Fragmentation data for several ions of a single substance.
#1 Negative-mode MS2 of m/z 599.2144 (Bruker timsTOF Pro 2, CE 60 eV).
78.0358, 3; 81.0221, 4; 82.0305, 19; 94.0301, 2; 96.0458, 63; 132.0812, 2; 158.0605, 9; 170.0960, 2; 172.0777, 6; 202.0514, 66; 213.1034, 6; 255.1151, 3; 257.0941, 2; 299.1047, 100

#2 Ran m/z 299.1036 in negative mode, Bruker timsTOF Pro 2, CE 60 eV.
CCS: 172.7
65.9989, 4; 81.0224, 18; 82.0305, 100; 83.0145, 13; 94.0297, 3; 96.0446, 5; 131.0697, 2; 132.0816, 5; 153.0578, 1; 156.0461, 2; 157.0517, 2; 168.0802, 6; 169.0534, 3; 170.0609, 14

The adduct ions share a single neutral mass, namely 300.1108 from 599.2144 as [2M-H]-, 300.1109 from 299.1036 as [M-H]-.
Predicted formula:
C16H16N2O4
Assigned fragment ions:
from the [2M-H]- precursor, 299.1047 C16H15N2O4-, 202.0514 C11H8NO3-, 158.0605 C10H8NO-, 96.0458 C5H6NO-, 82.0305 C4H4NO-
Identify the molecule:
rac-(1R,2R)-2-{4-[2-(5-methyl-1,2-oxazol-3-yl)acetamido]phenyl}cyclopropane-1-carboxylic acid
Any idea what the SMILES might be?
Cc1cc(CC(=O)Nc2ccc(C3CC3C(=O)O)cc2)no1
